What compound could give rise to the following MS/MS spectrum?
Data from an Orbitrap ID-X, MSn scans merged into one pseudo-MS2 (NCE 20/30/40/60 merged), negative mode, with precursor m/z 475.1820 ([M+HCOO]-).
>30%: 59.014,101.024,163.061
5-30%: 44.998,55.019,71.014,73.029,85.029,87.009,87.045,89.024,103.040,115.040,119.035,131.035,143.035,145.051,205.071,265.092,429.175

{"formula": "C20H30O10", "class": "Organooxygen compounds / Carbohydrates and carbohydrate conjugates", "smiles": "O(CCc1ccccc1)C1OC(COC2OC(C)C(O)C(O)C2O)C(O)C(O)C1O", "name": "2-Phenylethyl D-rutinoside", "reported_from": "Atractylodes lancea, Atractylodes japonica"}
